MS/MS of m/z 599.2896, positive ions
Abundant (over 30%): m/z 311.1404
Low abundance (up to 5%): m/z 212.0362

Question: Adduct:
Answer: [2M+Na]+
Question: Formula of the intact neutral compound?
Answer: C13H24N2O3S
Question: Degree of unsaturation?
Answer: 3
Question: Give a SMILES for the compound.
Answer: CCC1CCN(C(=O)NCC2(CS(C)(=O)=O)CC2)C1
Question: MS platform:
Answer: Bruker timsTOF Pro 2
Question: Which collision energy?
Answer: 40 eV
Question: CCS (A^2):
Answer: 244.2
